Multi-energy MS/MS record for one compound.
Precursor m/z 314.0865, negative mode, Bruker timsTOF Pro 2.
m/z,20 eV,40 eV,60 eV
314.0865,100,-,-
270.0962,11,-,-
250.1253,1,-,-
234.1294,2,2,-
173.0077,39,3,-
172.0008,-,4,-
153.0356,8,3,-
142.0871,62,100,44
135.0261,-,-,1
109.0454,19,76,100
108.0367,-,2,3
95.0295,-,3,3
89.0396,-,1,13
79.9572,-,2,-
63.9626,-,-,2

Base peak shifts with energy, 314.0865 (C14H17FNO4S-) first, then 109.0454 (C7H6F-) at the top of the ramp.
Precursor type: [M-H]-
Key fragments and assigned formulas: 270.0962 C13H17FNO2S-; 173.0077 C7H6FO2S-; 142.0871 C7H12NO2-; 109.0454 C7H6F-; 89.0396 C7H5-
Molecular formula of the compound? C14H18FNO4S
Suggested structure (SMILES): C1(C)CCCN(S(=O)(=O)Cc2cccc(F)c2)C1C(=O)O
